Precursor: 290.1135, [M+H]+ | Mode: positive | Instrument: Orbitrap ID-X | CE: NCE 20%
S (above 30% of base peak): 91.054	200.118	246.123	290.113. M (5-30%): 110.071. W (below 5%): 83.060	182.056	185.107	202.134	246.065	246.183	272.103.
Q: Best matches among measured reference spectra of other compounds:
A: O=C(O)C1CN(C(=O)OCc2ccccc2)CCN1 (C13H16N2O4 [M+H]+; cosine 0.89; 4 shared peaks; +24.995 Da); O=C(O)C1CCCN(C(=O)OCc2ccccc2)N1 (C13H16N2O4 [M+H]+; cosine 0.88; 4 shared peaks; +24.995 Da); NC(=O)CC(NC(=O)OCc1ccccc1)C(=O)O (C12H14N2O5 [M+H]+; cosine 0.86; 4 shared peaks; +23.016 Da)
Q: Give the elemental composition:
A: C14H15N3O4
Q: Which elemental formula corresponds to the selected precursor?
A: C14H16N3O4+
Q: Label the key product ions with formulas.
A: 246.123 C13H16N3O2+; 200.118 C12H14N3+; 110.071 C5H8N3+; 91.054 C7H7+; 83.060 C4H7N2+
Q: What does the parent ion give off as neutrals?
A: CO2 (carbon dioxide) to 246.123
Q: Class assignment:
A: Carboxylic acids and derivatives / Amino acids, peptides, and analogues
Q: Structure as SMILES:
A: O=C(NC(Cc1cnc[nH]1)C(=O)O)OCc1ccccc1
Q: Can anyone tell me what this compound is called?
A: Z-His-OH
